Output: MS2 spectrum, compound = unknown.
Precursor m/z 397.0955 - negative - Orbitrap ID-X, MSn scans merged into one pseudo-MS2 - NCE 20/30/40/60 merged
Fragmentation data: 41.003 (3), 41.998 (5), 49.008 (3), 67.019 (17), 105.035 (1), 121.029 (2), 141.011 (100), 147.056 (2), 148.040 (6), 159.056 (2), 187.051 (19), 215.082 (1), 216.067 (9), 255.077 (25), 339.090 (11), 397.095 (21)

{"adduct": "[M-H]-", "fragments": "339.090 C19H16ClN2O2-, 255.077 C14H11N2O3-, 187.051 C10H7N2O2-, 141.011 C7H6ClO-, 67.019 C4H3O-", "diagnostic_ions": "41.998 = cyanate", "formula": "C21H19ClN2O4", "groups": "amide, benzene ring, furan, aryl chloride", "smiles": "Cc1ccc(NC(=O)c2ccco2)cc1NC(=O)COc1ccc(Cl)cc1C"}
